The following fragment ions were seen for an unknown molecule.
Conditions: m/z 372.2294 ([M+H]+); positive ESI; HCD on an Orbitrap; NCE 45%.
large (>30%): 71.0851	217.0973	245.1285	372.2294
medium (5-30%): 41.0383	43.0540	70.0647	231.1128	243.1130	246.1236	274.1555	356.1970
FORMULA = C21H29N3O3
SMILES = CCC(CC)C(=O)N1CCCn2nc(-c3ccc(OC)c(OC)c3)cc2C1
NAME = 1-[2-(3,4-DIMETHOXYPHENYL)-4H,5H,6H,7H,8H-PYRAZOLO[1,5-A][1,4]DIAZEPIN-5-YL]-2-ETHYLBUTAN-1-ONE
